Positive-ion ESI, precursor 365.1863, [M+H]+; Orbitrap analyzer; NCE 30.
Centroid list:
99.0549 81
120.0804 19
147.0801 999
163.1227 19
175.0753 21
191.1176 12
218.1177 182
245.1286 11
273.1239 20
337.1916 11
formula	C22H24N2O3
smiles	c1(C)ccccc1C1C(=O)NCCN1C(=O)C1CCc2ccc(OC)cc21
